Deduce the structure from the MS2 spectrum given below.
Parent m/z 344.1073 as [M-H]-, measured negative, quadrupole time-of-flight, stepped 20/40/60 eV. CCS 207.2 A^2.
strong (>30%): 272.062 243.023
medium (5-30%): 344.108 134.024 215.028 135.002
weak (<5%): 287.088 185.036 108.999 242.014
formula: C17H19N3O3S
name: 6-(ethylsulfanyl)-N-{4-[(methylcarbamoyl)methoxy]phenyl}pyridine-3-carboxamide
smiles: CCSc1ccc(C(=O)Nc2ccc(OCC(=O)NC)cc2)cn1
